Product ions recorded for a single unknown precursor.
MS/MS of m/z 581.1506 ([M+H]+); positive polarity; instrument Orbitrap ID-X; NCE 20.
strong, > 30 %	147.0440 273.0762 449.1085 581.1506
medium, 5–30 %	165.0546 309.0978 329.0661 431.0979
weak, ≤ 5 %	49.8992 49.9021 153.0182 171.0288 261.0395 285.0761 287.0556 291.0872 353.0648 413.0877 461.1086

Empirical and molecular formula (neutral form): C26H28O15
Groups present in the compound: phenol; alcohol; glycoside; benzene ring
Identify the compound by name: 2''-O-beta-D-Xylopyranosylorientin
Inferred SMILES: O=c1cc(-c2ccc(O)c(O)c2)oc2c(C3OC(CO)C(O)C(O)C3OC3OCC(O)C(O)C3O)c(O)cc(O)c12
Most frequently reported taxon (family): Ranunculaceae
